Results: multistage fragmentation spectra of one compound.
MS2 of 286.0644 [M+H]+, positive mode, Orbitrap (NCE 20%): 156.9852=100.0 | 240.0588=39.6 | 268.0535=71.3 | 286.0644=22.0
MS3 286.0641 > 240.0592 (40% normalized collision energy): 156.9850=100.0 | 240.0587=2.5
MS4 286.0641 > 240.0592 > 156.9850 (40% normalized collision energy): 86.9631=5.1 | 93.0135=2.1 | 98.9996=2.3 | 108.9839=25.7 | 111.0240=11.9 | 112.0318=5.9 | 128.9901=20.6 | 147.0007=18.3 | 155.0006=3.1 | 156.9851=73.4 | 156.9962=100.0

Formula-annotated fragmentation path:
C13H14ClFNO3+ -(CH2O2)-> C12H12ClFNO+ -(C5H9N)-> C7H3ClFO+
formula	C13H13ClFNO3
smiles	O=C(O)C1CCCN(C(=O)c2c(F)cccc2Cl)C1
name	1-(2-chloro-6-fluorobenzoyl)piperidine-3-carboxylic acid
